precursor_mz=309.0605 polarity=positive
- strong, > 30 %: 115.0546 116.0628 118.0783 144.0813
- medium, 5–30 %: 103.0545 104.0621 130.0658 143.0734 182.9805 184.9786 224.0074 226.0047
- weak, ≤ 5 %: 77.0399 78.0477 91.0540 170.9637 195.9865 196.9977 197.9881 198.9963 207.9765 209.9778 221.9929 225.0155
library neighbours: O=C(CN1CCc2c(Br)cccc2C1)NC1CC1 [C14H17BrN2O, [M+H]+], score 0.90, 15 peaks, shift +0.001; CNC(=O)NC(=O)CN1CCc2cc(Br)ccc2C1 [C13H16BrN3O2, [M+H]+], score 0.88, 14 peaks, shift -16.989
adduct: [M+H]+
neutral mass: 308.0524
formula: C14H17BrN2O
precursor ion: C14H18BrN2O+
smiles: O=C(CN1CCc2cc(Br)ccc2C1)NC1CC1
instrument: Bruker timsTOF Pro 2
collision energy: 60 eV
ccs: 167.1
